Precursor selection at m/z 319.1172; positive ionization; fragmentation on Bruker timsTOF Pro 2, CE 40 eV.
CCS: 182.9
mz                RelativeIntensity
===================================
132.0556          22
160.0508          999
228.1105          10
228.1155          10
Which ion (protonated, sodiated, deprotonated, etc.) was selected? [M+Na]+. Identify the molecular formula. C16H16N4O2. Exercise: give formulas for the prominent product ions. 160.0508 C8H6N3O+. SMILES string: O=C(Nc1nc2ccccc2n1C1CCCC1)c1ccon1.
